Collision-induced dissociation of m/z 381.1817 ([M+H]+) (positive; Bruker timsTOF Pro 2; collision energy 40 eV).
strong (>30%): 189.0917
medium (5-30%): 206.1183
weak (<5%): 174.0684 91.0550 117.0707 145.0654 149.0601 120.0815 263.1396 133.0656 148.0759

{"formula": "C22H24N2O4", "smiles": "O=C(Cc1ccccc1)NCC(=O)N1CCCC1c1cccc2c1OCCO2", "name": "N-{2-[2-(2,3-dihydro-1,4-benzodioxin-5-yl)pyrrolidin-1-yl]-2-oxoethyl}-2-phenylacetamide"}
